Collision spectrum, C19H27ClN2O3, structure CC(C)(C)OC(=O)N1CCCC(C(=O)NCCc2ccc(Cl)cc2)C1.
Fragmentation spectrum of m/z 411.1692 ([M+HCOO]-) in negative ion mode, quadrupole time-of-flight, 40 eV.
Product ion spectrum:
s above 30% of base peak: 110.0616; 125.0163
m 5-30%: 153.0665; 265.1063; 365.1590; 291.0913
